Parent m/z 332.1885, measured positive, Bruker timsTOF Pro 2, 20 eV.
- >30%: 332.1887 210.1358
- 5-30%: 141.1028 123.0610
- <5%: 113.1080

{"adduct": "[M+H]+", "formula": "C17H22FN5O", "fragments": "210.1358 C9H16N5O+; 141.1028 C7H13N2O+; 123.0610 C8H8F+; 113.1080 C6H13N2+", "smiles": "CC(c1cccc(F)c1)N1CCN(C(=O)C(C)n2cncn2)CC1"}
